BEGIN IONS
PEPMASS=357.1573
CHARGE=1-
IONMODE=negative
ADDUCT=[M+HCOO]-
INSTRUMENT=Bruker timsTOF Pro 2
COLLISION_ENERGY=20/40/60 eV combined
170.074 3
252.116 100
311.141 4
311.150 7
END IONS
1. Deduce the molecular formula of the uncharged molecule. C17H20N4O2
2. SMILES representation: NC(=O)CC1(O)CCCN(c2ccnc(-c3ccccc3)n2)C1
